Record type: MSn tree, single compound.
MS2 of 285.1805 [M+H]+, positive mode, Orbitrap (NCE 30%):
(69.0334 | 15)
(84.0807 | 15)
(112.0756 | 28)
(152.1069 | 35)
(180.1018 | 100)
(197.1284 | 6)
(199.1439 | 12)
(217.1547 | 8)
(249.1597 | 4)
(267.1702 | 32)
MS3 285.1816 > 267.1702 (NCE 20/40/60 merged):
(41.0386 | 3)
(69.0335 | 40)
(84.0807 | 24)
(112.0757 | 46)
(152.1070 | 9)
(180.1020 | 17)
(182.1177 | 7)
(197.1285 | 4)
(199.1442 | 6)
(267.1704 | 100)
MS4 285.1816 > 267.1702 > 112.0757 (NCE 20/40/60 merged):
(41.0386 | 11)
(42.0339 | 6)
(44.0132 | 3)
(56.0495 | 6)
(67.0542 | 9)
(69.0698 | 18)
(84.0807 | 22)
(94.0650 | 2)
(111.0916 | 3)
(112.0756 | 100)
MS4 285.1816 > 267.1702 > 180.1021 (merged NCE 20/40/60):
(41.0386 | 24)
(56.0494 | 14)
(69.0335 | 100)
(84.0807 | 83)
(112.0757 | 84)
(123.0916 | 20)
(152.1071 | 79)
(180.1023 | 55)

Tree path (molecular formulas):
C14H25N2O4+ -(H2O)-> C14H23N2O3+ -(C8H13NO2)-> C6H10NO+
C14H25N2O4+ -(H2O)-> C14H23N2O3+ -(C4H9NO)-> C10H14NO2+
Provide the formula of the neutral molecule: C14H24N2O4. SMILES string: CC(O)(CO)CNC(=O)C1CCCN(C(=O)C2CC2)C1.
